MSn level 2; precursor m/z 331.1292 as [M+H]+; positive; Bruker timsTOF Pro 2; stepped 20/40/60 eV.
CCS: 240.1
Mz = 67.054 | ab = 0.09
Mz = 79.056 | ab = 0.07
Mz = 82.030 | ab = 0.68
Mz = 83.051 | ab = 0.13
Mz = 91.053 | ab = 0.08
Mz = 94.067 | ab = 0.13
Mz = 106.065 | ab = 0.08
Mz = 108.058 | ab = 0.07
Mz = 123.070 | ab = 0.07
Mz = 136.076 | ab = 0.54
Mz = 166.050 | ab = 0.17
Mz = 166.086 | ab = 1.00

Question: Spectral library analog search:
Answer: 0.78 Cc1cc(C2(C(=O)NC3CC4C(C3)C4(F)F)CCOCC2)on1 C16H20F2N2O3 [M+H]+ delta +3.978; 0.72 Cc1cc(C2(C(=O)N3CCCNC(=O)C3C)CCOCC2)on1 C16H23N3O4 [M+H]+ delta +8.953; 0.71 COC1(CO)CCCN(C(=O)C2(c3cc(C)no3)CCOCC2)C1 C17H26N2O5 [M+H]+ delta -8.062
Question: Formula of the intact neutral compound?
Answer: C17H18N2O5
Question: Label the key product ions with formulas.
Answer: 166.086 C9H12NO2+; 136.076 C8H10NO+; 82.030 C4H4NO+
Question: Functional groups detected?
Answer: carboxylic acid, amide, benzene ring
Question: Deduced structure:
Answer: Cc1cc(C2(NC(=O)c3cccc(C(=O)O)c3)CCOCC2)on1
Question: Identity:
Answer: 3-{[4-(3-methyl-1,2-oxazol-5-yl)oxan-4-yl]carbamoyl}benzoic acid
